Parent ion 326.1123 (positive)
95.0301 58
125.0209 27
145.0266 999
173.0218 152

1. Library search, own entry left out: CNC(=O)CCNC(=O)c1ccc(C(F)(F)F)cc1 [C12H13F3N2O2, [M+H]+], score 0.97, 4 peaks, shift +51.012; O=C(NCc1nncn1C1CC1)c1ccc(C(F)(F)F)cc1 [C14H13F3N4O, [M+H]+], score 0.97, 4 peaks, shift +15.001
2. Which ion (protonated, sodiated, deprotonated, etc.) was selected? [M+H]+
3. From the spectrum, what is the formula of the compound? C15H14F3N3O2
4. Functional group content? amide; benzene ring; pyrrolidine; trifluoromethyl
5. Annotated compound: 3-methyl-5-{1-[2-(trifluoromethyl)benzoyl]pyrrolidin-3-yl}-1,2,4-oxadiazole
6. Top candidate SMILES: Cc1noc(C2CCN(C(=O)c3ccccc3C(F)(F)F)C2)n1
7. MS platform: Bruker timsTOF Pro 2
8. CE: 60 eV
